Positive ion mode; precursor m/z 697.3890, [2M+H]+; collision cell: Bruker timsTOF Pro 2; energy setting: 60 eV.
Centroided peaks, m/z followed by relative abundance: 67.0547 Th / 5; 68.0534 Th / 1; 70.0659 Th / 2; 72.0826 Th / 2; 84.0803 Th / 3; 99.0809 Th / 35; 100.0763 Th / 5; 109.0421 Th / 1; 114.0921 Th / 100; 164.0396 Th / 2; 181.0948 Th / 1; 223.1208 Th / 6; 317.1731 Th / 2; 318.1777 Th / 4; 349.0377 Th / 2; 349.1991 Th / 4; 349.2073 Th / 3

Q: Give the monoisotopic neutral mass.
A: 348.1910
Q: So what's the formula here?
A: C16H24N6O3
Q: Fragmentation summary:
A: 349.1991 C16H25N6O3+; 114.0921 C6H12NO+; 100.0763 C5H10NO+; 99.0809 C6H11O+; 67.0547 C5H7+
Q: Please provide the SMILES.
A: COC1(c2noc(-c3cn(CCN4CCOCC4)nn3)n2)CCCC1
